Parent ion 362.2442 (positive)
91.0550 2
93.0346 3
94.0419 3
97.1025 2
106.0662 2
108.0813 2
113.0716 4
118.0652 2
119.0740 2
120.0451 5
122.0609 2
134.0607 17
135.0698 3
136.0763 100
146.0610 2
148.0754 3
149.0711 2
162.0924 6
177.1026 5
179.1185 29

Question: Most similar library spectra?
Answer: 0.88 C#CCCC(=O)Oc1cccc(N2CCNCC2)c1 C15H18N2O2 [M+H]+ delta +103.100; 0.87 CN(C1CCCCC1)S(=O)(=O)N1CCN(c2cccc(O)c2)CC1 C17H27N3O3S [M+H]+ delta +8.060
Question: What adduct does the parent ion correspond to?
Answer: [M+H]+
Question: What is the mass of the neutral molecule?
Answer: 361.2365
Question: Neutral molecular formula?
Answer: C20H31N3O3
Question: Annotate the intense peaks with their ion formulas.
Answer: 179.1185 C10H15N2O+, 136.0763 C8H10NO+, 134.0607 C8H8NO+
Question: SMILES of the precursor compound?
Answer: Oc1cccc(N2CCN(C(=O)NCCOC3CCCCC3C)CC2)c1
Question: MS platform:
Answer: Bruker timsTOF Pro 2
Question: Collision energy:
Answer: 60 eV
Question: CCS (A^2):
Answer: 199.3
